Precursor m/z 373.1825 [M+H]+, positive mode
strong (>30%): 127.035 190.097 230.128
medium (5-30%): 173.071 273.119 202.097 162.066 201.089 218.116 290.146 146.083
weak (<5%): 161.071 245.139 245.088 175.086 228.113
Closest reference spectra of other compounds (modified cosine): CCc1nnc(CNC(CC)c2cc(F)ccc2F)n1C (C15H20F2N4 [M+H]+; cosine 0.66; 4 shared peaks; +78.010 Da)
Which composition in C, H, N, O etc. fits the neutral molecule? C20H22F2N4O
Annotated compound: N-CYCLOPROPYL-6-(3-{[(3,4-DIFLUOROPHENYL)METHYL]AMINO}PYRROLIDIN-1-YL)PYRIDINE-3-CARBOXAMIDE
Identify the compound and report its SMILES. O=C(NC1CC1)c1ccc(N2CCC(NCc3ccc(F)c(F)c3)C2)nc1
Which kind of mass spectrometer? Orbitrap ID-X
Collision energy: 45% (normalized)
